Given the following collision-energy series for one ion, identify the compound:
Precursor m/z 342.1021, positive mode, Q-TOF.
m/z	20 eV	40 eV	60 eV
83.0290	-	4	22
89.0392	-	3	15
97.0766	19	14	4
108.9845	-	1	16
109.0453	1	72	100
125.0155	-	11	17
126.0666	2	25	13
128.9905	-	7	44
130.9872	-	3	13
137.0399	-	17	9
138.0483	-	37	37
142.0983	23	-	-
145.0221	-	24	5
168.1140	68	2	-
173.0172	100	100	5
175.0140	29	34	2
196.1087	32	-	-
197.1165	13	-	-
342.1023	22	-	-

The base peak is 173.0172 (C8H7ClFO+) when the collision energy is low and 109.0453 (C7H6F+) when it is high.
Ionized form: [M+H]+. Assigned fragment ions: 173.0172 C8H7ClFO+, 145.0221 C7H7ClF+, 142.0983 C6H12N3O+, 137.0399 C8H6FO+, 128.9905 C6H3ClF+, 126.0666 C5H8N3O+, 125.0155 C7H6Cl+, 109.0453 C7H6F+. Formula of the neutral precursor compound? C15H17ClFN3O3. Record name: 2-(2-chloro-4-fluorophenoxy)-N-[(3-ethyl-1,2,4-oxadiazol-5-yl)methyl]-N-methylpropanamide. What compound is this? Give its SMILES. CCc1noc(CN(C)C(=O)C(C)Oc2ccc(F)cc2Cl)n1.
